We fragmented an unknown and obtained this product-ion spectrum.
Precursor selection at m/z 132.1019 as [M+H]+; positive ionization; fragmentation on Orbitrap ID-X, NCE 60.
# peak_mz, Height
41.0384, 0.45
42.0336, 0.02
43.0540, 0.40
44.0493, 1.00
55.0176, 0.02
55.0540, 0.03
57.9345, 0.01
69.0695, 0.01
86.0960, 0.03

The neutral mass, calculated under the [M+H]+ assumption, is 132.1019 - 1.0073 = 131.0946 Da.
Nothing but C6H13NO2 fits inside 5 ppm (0.0 ppm off, RDBE 1).
Taking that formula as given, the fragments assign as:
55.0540 C4H7+, loss of C2H7NO2
44.0493 C2H6N+, loss of C4H8O2
43.0540 C3H7+, loss of C3H7NO2
41.0384 C3H5+, loss of C3H9NO2
Assigned: L-leucine / C6H13NO2 / CC(C)CC(N)C(=O)O
Without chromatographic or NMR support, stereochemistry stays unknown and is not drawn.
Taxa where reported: Caenorhabditis elegans, Homo sapiens and 17 more
